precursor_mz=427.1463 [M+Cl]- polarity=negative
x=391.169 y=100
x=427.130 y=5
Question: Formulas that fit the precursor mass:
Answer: C20H28N2O4S (-0.2 ppm), C28H24O2 (-1.9 ppm), C13H28N8O2S2 (-2.0 ppm), C12H28Cl2F2N8 (-3.3 ppm), C19H33ClO4S (-4.9 ppm); 59 CHNOPSFCl formulas within 5 ppm
Question: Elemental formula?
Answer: C20H28N2O4S
Question: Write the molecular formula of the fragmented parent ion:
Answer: C20H28ClN2O4S-
Question: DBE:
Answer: 8
Question: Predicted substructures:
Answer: amide, ketone, sulfonamide, benzene ring
Question: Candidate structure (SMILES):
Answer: Cc1ccc(S(=O)(=O)N(C)C)cc1NC(=O)C12CCC(C)(C(=O)C1)C2(C)C
Question: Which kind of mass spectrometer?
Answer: Orbitrap ID-X
Question: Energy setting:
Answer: NCE 20%
